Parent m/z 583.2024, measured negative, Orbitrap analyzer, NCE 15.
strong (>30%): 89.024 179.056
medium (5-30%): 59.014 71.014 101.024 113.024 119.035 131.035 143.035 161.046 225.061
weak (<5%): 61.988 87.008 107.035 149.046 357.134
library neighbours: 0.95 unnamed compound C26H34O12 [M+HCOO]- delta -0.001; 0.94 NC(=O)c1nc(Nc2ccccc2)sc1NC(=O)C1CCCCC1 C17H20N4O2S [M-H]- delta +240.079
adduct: [M+HCOO]-
formula: C26H34O12
name: Tanegoside (Not validated)
smiles: COc1cc(C2OCC(C(OC3OC(CO)C(O)C(O)C3O)c3ccc(O)c(OC)c3)C2CO)ccc1O
